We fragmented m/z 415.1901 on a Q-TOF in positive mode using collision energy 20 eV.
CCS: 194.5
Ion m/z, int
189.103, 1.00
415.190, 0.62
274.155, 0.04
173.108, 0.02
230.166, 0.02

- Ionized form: [M+H]+
- Best-fit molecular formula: C22H27ClN4O2
- Fragment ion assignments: 274.155 C15H20N3O2+; 189.103 C11H13N2O+
- Which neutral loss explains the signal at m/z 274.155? C7H8ClN
- What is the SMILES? CCN(CC(=O)NCc1ccc(Cl)cc1)C(=O)c1cccnc1N1CCCCC1
- What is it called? N-[(4-chlorophenyl)methyl]-2-{N-ethyl-1-[2-(piperidin-1-yl)pyridin-3-yl]formamido}acetamide
